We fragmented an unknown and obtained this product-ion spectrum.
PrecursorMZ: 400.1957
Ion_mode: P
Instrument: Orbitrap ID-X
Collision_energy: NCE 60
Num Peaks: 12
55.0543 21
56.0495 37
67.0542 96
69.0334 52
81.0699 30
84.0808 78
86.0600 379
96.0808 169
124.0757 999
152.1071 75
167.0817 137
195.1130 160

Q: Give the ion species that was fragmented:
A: [M+H]+
Q: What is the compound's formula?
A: C18H24F3N5O2
Q: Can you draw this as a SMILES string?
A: O=C(Nc1cn(CC(F)(F)F)nc1C1CC1)N1CCC(N2CCCC2=O)CC1
